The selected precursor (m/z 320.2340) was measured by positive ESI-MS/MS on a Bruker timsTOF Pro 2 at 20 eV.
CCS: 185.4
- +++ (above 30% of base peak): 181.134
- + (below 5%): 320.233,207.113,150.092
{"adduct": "[M+H]+", "formula": "C18H29N3O2", "smiles": "COc1c(C)cnc(CN(C)C(=O)NC2CCCCCC2)c1C"}
